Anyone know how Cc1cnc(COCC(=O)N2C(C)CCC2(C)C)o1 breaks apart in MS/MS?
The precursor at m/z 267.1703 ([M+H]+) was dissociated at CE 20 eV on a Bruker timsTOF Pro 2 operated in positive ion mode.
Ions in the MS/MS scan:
tall (> 30 %): m/z 96.045 [C5H6NO+]; 154.051 [C7H8NO3+]; 172.134 [C9H18NO2+]; 267.171 [C14H23N2O3+]
medium (5–30 %): m/z 97.102 [C7H13+]
short (≤ 5 %): m/z 192.139
